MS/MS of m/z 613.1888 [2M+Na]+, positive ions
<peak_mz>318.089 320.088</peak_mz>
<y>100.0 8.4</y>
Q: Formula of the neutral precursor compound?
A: C13H17N3O3S
Q: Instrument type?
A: Bruker timsTOF Pro 2
Q: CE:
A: 40 eV
Q: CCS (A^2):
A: 234.4
